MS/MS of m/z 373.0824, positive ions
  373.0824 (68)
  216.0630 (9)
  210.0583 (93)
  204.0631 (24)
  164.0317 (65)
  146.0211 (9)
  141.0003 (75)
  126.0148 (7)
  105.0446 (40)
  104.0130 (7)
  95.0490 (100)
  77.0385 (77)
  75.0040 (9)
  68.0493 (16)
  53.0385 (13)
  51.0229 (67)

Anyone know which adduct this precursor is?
[M+H]+
Give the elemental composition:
C16H15F3N2O3S
Ion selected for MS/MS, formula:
C16H16F3N2O3S+
Fragmentation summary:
210.0583 C10H12NO2S+, 141.0003 C6H5O2S+, 77.0385 C6H5+
What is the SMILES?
c1ccccc1S(=O)(=O)N1CCC(Oc2cc(C(F)(F)F)ccn2)C1
Instrument:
Orbitrap ID-X, MSn scans merged into one pseudo-MS2
CE:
stepped or merged NCE 20/30/40/60
